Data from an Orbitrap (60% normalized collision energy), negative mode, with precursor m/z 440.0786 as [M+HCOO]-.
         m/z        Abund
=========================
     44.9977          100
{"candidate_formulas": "C18H19Cl2N3O3 (+0.1 ppm), C22H10FN5O2 (-3.7 ppm), C13H12F2N9O2P (-4.0 ppm); 82 CHNOPSFCl formulas within 5 ppm", "formula": "C18H19Cl2N3O3", "rdbe": "10", "smiles": "C1C(O)CC(c2nnc(CC)o2)N1C(=O)C1CC1c1ccc(Cl)cc1Cl"}
